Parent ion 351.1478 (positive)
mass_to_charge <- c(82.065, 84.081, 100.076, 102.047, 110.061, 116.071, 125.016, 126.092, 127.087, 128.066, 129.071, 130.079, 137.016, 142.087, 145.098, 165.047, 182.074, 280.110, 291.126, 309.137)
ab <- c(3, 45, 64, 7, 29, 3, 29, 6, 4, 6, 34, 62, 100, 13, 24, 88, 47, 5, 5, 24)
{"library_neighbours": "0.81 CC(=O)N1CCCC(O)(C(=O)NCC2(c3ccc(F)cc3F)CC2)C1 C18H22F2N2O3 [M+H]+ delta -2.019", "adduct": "[M+H]+", "formula": "C18H23ClN2O3", "smiles": "Clc1ccc(C2(CNC(=O)C3(O)CCCN(C(C)=O)C3)CC2)cc1", "name": "1-acetyl-N-{[1-(4-chlorophenyl)cyclopropyl]methyl}-3-hydroxypiperidine-3-carboxamide", "instrument": "Bruker timsTOF Pro 2", "collision_energy": "40 eV", "ccs": "177.4"}
